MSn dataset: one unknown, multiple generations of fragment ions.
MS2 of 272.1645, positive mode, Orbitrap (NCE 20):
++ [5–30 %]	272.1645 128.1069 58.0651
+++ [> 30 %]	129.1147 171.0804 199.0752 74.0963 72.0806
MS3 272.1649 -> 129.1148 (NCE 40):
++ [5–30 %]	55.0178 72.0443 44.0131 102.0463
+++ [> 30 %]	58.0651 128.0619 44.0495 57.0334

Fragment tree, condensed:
C17H22NO2+ -(C10H7O)-> C7H15NO+
1. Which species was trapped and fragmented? [M+H]+
2. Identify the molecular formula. C17H21NO2
3. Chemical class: Naphthalenes
4. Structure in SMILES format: CCN(CC)C(=O)C(C)Oc1cccc2ccccc12
5. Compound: Napropamide
